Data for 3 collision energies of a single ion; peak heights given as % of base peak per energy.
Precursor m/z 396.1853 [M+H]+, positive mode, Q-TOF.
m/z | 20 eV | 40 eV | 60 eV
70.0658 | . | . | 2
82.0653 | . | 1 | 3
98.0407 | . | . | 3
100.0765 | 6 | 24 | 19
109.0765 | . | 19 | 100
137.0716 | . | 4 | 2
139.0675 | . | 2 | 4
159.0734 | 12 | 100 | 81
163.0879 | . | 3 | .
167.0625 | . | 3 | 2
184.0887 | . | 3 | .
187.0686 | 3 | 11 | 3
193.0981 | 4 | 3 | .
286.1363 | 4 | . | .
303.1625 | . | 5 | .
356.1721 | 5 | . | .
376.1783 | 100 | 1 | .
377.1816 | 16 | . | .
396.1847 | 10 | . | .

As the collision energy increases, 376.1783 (C18H23FN5O3+) gives way to 109.0765 (C6H9N2+) as the dominant ion.
Peak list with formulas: 376.1783 C18H23FN5O3+; 187.0686 C8H9F2N2O+; 159.0734 C7H9F2N2+; 109.0765 C6H9N2+; 100.0765 C5H10NO+. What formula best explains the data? C18H23F2N5O3. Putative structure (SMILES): Cc1nn(C(F)F)c(C)c1CC(=O)NC1(c2nc(C3CC3)no2)CCOCC1.
